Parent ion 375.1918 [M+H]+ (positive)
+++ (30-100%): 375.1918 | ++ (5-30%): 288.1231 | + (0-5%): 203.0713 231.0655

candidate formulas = C20H26N2O5 (+0.9 ppm), C17H27FN2O6 (-2.1 ppm), C13H24ClFN10 (-3.4 ppm), C18H31O6P (-3.5 ppm); 36 CHNOPSFCl formulas within 5 ppm
formula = C20H26N2O5
neutral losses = C4H9NO (morpholine) to 288.1231
smiles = Cc1c(CC(=O)NCCCN2CCOCC2)c(=O)oc2c(C)c(O)ccc12
instrument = Orbitrap ID-X
collision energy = NCE 20%
